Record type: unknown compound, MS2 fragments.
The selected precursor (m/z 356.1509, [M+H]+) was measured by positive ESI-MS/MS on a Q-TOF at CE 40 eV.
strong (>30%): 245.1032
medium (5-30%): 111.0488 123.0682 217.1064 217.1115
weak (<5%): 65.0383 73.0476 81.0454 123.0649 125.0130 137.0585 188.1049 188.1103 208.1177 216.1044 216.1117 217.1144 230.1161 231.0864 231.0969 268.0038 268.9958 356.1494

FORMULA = C18H18FN5O2
SMILES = n1c(N)ncc(Cc2ccc(OCc3ccncc3F)c(OC)c2)c1N
